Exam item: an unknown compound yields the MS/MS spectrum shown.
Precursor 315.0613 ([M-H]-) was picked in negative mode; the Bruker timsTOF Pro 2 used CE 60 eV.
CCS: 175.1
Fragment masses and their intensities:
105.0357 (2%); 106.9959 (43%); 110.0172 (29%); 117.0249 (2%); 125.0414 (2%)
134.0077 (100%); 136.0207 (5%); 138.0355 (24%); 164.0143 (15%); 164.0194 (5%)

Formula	C16H13FN2O2S
Smiles	COc1cc(F)cc(CNC(=O)c2ccc3ncsc3c2)c1
Name	N-[(3-fluoro-5-methoxyphenyl)methyl]-1,3-benzothiazole-6-carboxamide
